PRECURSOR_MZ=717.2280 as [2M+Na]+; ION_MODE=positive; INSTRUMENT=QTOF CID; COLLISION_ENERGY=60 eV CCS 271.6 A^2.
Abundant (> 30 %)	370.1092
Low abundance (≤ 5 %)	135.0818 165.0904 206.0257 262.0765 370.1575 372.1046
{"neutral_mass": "347.1191", "formula": "C18H21NO4S", "fragments": "370.1092 C18H21NNaO4S+; 206.0257 C8H9NNaO2S+", "smiles": "COc1ccc(C(CCO)NC(=O)c2cc3c(s2)CCOC3)cc1"}
